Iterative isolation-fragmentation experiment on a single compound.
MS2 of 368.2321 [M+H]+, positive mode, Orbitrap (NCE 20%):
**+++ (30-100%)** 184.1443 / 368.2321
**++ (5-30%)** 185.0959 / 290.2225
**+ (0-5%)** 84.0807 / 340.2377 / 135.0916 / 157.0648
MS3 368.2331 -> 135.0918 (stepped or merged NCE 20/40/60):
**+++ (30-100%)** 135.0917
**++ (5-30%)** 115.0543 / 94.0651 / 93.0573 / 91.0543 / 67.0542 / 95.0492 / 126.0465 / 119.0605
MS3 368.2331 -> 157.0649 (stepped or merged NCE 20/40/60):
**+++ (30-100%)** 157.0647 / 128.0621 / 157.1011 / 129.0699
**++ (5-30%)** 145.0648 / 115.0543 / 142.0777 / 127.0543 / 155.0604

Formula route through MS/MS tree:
C22H30N3O2+ -(C14H19NO2)-> C8H11N2+
C22H30N3O2+ -(C11H21N3O)-> C11H9O+
{"formula": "C22H29N3O2", "smiles": "O=C(C1CC12CCCc1ccccc12)N1CCCC(N2CCNCC2=O)C1"}
